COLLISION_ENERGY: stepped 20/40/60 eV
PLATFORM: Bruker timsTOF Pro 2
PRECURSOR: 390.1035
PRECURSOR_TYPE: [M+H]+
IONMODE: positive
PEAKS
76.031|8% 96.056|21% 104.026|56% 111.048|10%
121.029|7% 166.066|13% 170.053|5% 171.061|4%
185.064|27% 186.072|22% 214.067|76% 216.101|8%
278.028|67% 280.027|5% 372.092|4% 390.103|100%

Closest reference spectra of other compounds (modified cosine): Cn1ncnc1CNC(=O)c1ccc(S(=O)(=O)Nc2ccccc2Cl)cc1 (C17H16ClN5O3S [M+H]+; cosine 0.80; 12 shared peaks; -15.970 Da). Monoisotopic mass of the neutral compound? 389.0958. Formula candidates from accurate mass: C17H16FN5O3S (+1.1 ppm), C20H21ClNO3P (+3.8 ppm), C20H15N5O2S (+4.1 ppm), C15H26Cl2FNO3S (-8.3 ppm); 148 CHNOPSFCl formulas within 10 ppm. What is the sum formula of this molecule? C17H16FN5O3S. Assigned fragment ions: 372.092 C17H15FN5O2S+, 278.028 C13H9FNO3S+, 96.056 C4H6N3+. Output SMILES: Cn1ncnc1CNC(=O)c1ccc(S(=O)(=O)Nc2ccccc2F)cc1.
